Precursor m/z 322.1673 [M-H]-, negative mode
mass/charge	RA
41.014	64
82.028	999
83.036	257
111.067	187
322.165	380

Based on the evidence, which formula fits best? C18H21N5O
Propose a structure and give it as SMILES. CCOc1ccc(CNc2ccc(CNc3ncn[nH]3)cc2)cc1
Instrument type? Orbitrap ID-X, MSn scans merged into one pseudo-MS2
Collision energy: NCE 20/30/40/60 merged
